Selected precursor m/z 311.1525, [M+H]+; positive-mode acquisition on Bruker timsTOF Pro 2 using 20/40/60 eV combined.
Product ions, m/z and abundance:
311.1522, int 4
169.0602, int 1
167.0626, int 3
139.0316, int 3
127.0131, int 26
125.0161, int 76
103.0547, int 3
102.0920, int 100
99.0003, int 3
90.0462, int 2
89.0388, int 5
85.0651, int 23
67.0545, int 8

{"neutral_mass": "310.1448", "formula": "C16H23ClN2O2", "smiles": "C1COCCC1NC(=O)NC(c1ccccc1Cl)C(C)C"}
